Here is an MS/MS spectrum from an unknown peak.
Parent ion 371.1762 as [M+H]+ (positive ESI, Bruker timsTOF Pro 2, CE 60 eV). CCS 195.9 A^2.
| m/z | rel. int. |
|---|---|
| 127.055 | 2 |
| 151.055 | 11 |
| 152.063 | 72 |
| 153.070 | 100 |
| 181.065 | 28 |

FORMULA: C24H22N2O2
SMILES: Cc1cc(NC(=O)c2ccccc2-c2ccccc2)ccc1N1CCCC1=O
